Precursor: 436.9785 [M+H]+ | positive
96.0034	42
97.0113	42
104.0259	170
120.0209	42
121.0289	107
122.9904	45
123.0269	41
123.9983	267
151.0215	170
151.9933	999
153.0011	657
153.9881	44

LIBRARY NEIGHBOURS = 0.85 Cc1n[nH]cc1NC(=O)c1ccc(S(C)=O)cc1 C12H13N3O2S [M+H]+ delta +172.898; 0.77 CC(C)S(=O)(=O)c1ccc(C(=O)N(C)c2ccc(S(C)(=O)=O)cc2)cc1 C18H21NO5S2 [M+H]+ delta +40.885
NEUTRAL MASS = 435.9704
FORMULA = C15H12BrF3N2O3S
PRECURSOR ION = C15H13BrF3N2O3S+
GROUPS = amide, benzene ring, pyridine, trifluoromethyl, aryl bromide
SMILES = CS(=O)c1ccc(C(=O)Nc2cc(Br)cnc2OCC(F)(F)F)cc1
INSTRUMENT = Bruker timsTOF Pro 2
COLLISION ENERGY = 60 eV
CCS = 198.1
